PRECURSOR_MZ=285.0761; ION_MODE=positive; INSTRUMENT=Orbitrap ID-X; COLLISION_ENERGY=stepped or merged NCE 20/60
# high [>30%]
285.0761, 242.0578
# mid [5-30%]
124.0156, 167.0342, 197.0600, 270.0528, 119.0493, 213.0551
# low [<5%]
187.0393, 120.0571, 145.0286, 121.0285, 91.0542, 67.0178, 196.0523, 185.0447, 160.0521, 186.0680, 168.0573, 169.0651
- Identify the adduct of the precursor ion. [M+H]+
- So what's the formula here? C16H12O5
- Which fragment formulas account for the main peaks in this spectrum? 270.0528 C15H10O5+; 242.0578 C14H10O4+; 119.0493 C8H7O+
- What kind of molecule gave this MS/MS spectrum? O-methylated flavonoids
- Pathway, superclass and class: Shikimates and Phenylpropanoids; Flavonoids
- Inferred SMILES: COc1cc(O)c2c(=O)cc(-c3ccc(O)cc3)oc2c1
- Can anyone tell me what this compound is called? Genkwanin
- Producer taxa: Salvia rosmarinus, Daphne genkwa, Salvia yosgadensis, Salvia stenophylla, among others
